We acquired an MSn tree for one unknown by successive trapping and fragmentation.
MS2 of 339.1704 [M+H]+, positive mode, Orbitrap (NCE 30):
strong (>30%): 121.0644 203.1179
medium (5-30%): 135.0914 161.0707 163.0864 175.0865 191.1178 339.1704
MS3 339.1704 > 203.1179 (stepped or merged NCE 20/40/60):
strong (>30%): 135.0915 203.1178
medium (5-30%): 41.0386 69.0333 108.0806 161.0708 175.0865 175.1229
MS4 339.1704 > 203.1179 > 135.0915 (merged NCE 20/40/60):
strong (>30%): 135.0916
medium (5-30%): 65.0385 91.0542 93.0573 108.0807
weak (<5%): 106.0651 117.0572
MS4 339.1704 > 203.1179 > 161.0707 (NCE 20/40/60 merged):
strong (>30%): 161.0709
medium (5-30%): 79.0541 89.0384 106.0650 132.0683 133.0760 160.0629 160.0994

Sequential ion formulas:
C20H23N2O3+ -(C8H8O2)-> C12H15N2O+ -(C4H4O)-> C8H11N2+
C20H23N2O3+ -(C8H8O2)-> C12H15N2O+ -(C3H6)-> C9H9N2O+
Proposed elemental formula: C20H22N2O3. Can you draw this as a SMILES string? C1CC1C(=O)Nc1cccc(NC(=O)COc2cccc(C)c2)c1C.
